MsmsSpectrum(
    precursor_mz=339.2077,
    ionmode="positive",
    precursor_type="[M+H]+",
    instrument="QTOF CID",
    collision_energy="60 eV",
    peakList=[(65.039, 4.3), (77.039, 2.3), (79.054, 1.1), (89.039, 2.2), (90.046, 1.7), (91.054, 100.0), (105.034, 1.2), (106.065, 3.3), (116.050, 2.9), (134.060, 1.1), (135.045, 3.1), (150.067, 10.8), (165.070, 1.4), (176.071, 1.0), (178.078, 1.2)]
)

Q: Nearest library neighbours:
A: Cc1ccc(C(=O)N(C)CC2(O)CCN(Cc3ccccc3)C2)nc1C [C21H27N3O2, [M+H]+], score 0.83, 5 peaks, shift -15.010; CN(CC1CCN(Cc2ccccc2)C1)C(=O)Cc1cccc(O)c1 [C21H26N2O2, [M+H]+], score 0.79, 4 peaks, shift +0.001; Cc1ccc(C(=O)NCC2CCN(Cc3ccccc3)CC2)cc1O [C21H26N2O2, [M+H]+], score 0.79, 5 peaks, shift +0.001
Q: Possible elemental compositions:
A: C21H26N2O2 (+2.9 ppm), C18H30ClF3 (+4.8 ppm), C16H27ClN6 (+5.5 ppm); 29 CHNOPSFCl formulas within 10 ppm
Q: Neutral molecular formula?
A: C21H26N2O2
Q: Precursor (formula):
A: C21H27N2O2+
Q: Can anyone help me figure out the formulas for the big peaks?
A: 106.065 C7H8N+, 91.054 C7H7+, 65.039 C5H5+
Q: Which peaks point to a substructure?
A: 91.054 = benzyl/tropylium; 77.039 = phenyl
Q: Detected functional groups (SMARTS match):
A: amide; benzene ring
Q: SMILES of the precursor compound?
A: CCC(C)N(Cc1ccccc1)C(=O)c1ccc(CNC(C)=O)cc1
